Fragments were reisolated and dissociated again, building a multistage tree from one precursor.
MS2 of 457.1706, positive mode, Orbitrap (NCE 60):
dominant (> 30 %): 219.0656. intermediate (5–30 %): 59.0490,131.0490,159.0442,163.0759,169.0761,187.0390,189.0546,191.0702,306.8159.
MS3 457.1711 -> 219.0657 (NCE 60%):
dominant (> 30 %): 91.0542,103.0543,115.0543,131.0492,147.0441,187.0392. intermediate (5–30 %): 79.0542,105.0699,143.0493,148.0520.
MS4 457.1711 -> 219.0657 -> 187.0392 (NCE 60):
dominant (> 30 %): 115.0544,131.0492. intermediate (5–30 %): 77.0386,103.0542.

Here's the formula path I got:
C21H29O11+ -(C9H18O7)-> C12H11O4+ -(CH4O)-> C11H7O3+
1. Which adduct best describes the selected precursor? [M+H]+
2. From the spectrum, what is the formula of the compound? C21H28O11
3. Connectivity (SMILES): COc1cc2oc(=O)ccc2cc1C(OC1OC(CO)C(O)C(O)C1O)C(O)C(C)(C)O
